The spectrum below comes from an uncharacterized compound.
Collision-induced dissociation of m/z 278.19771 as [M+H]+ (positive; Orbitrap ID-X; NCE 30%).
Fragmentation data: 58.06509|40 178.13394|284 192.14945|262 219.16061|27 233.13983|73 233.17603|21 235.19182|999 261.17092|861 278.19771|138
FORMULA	C14H23N5O
SMILES	CC(C)(C)c1ccnc(N2CCCN(C(N)=O)CC2)n1
